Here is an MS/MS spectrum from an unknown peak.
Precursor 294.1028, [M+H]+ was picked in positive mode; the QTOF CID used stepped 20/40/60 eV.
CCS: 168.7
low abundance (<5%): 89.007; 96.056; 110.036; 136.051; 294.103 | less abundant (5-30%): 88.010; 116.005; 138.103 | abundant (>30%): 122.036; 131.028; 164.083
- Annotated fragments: 164.083 C8H10N3O+, 131.028 C4H7N2OS+, 122.036 C5H4N3O+
- Predicted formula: C12H15N5O2S
- Degrees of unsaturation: 8
- Structure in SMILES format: n1[nH]c(NC(=O)Nc2ncc(OC)s2)cc1C1CC1C
